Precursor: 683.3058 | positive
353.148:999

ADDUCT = [2M+Na]+
FORMULA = C18H22N2O4
INSTRUMENT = Bruker timsTOF Pro 2
COLLISION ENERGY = 40 eV
CCS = 255.8
